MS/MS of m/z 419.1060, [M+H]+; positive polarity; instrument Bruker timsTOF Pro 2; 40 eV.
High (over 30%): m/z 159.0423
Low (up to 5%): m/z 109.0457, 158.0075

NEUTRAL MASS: 418.0974
FORMULA: C18H18F4N2O3S
SMILES: O=S(=O)(c1cc(NCc2ccccc2C(F)(F)F)ccc1F)N1CCOCC1
